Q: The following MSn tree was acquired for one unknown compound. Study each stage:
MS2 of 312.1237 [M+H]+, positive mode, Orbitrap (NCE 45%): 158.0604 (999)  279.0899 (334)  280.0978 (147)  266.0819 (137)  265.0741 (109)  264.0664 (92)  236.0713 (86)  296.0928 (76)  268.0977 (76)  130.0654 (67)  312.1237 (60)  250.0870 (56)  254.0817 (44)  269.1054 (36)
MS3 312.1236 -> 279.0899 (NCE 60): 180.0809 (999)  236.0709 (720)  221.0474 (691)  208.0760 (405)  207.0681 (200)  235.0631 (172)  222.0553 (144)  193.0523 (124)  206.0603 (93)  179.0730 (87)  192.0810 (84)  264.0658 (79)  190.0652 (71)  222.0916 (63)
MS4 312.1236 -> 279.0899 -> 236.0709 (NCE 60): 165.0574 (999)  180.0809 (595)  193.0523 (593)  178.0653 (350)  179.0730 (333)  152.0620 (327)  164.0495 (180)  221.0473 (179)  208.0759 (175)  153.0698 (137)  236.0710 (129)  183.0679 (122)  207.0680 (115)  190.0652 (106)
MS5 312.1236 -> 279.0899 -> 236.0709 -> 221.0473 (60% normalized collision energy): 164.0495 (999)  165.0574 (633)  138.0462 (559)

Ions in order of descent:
C18H18NO4+ -(CH5O)-> C17H13NO3+ -(C2H3O)-> C15H10NO2+ -(CH3)-> C14H7NO2+
Best-fit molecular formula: C18H17NO4. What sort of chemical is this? Organoheterocyclic compounds > Indoles and derivatives > Indolines. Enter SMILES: COc1cc(OC)c(C=C2C(=O)Nc3ccccc32)c(OC)c1.
